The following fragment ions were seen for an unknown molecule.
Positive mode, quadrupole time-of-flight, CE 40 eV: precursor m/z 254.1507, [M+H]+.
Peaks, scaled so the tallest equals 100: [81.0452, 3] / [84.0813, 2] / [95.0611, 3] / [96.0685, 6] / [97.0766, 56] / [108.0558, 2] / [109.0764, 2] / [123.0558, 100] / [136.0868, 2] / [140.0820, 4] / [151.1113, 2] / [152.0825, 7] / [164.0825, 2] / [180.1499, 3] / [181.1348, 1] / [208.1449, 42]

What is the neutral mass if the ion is [M+H]+? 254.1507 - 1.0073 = 253.1434 Da.
Elemental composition C12H19N3O3 (+3.1 ppm, RDBE 5), picked from 8 formulas within 10 ppm.
Observed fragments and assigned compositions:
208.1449 C11H18N3O+, loss of formic acid (or H2O + CO) (CH2O2)
152.0825 C7H10N3O+, loss of C5H10O2
140.0820 C6H10N3O+, loss of C6H10O2
123.0558 C6H7N2O+, loss of C6H13NO2
97.0766 C5H9N2+, loss of C7H11NO3
96.0685 C5H8N2+, loss of C7H12NO3
Verdict: 2-[(1,3-dimethyl-1H-pyrazol-5-yl)formamido]hexanoic acid, formula C12H19N3O3, SMILES CCCCC(NC(=O)c1cc(C)nn1C)C(=O)O.
Other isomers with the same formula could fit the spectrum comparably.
